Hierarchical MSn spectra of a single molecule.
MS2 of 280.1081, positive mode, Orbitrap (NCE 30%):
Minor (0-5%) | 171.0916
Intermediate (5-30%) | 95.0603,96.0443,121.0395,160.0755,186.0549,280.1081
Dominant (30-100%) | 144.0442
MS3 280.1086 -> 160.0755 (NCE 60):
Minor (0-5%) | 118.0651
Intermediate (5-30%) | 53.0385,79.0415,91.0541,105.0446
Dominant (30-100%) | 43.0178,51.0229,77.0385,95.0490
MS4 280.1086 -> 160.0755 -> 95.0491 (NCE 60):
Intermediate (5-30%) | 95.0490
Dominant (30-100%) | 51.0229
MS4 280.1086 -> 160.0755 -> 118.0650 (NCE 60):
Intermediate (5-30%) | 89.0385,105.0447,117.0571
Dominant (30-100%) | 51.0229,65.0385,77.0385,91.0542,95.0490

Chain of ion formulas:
C16H14N3O2+ -(C6H4N2O)-> C10H10NO+ -(C2H2O)-> C8H8N+
Question: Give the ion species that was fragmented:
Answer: [M+H]+
Question: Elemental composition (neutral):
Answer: C16H13N3O2
Question: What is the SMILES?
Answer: Cc1onc(-c2ccccc2)c1C(=O)Nc1ccncc1
